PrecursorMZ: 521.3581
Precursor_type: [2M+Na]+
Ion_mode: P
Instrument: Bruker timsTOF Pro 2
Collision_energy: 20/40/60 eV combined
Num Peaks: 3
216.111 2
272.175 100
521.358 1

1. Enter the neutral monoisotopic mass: 249.1841
2. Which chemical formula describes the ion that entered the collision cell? C28H46N6NaO2+
3. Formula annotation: C14H23N3O
4. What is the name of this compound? 1-tert-butyl-3-cyclopropyl-N-ethyl-N-methyl-1H-pyrazole-5-carboxamide
5. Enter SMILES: N(C)(CC)C(=O)c1cc(C2CC2)nn1C(C)(C)C
